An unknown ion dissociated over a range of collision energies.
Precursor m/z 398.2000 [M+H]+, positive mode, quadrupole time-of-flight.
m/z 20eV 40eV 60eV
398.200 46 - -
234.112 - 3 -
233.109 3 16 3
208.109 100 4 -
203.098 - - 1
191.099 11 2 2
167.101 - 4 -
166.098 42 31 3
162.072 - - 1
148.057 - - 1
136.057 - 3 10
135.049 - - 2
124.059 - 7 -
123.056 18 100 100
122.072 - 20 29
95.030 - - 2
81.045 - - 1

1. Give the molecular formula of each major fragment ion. 233.109 C13H14FN2O+; 208.109 C10H14N3O2+; 191.099 C11H12FN2+
2. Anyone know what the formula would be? C21H24FN5O2
3. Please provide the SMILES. Cc1nn(-c2ccccc2F)c(C)c1C1COCCN1C(=O)c1cc(C)n(C)n1
